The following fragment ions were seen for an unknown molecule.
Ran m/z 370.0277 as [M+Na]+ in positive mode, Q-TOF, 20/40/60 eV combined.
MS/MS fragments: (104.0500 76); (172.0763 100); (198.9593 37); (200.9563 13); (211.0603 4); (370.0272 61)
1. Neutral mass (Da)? 347.0383
2. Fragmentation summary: 198.9593 C6H5ClNaO2S+; 172.0763 C11H10NO+
3. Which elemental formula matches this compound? C17H14ClNO3S
4. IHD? 11
5. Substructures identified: benzene ring, aryl chloride
6. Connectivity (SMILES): Cc1oc(-c2ccccc2)nc1CS(=O)(=O)c1ccccc1Cl
